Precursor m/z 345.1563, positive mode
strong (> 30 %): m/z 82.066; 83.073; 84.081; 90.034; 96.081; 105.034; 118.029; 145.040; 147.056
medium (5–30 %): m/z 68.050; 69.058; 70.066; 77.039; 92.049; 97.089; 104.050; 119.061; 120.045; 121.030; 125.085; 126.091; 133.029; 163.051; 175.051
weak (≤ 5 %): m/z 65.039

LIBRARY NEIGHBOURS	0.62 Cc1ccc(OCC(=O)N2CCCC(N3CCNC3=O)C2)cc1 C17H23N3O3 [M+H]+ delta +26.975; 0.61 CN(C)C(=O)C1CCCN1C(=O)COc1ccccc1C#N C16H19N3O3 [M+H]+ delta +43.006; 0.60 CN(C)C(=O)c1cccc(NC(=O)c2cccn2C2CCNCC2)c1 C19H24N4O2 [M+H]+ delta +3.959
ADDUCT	[M+H]+
FORMULA	C17H20N4O4
FRAGMENTS	145.040 C8H5N2O+; 118.029 C7H4NO+; 90.034 C6H4N+; 84.081 C5H10N+; 82.066 C5H8N+
SMILES	CC(=O)NC1CCCN(C(=O)COc2ccc(-c3nnco3)cc2)C1
INSTRUMENT	Bruker timsTOF Pro 2
COLLISION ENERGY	60 eV
CCS	172.6
